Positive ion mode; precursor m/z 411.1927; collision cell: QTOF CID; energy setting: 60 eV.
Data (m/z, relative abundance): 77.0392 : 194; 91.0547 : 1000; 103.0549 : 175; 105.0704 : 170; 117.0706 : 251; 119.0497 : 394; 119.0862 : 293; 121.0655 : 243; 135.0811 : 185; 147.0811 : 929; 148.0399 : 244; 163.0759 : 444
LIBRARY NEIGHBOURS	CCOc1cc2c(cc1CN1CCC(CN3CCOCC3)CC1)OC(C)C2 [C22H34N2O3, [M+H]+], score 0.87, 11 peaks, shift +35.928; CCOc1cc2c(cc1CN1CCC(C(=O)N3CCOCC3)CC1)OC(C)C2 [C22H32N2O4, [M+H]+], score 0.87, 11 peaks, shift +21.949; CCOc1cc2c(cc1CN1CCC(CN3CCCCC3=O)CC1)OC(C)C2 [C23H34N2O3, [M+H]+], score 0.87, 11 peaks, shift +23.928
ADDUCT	[M+H]+
FORMULA	C23H26N2O5
FRAGMENTS	163.0759 C10H11O2+, 147.0811 C10H11O+, 91.0547 C7H7+
DIAGNOSTIC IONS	91.0547 = benzyl/tropylium, 77.0392 = phenyl
SMILES	CCOc1cc2c(cc1CNC(=O)CCCn1c(=O)oc3ccccc31)OC(C)C2
